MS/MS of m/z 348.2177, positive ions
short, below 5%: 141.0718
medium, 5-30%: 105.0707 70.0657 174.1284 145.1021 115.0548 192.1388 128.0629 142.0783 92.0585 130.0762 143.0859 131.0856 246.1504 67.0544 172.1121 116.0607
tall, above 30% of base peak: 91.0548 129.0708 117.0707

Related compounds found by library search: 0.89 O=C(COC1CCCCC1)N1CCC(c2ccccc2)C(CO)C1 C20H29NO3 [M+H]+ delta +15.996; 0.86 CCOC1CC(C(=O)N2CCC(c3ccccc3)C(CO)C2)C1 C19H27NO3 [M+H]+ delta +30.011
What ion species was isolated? [M+H]+
What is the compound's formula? C20H29NO4
Fragmentation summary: 174.1284 C12H16N+, 145.1021 C11H13+, 129.0708 C10H9+, 117.0707 C9H9+, 115.0548 C9H7+, 105.0707 C8H9+, 91.0548 C7H7+, 70.0657 C4H8N+
Which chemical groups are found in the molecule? amide; alcohol; benzene ring; piperidine
Structure, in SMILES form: O=C(CCOC1CCOCC1)N1CCC(c2ccccc2)C(CO)C1
MS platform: Bruker timsTOF Pro 2
Collision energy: 60 eV
CCS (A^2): 189.5
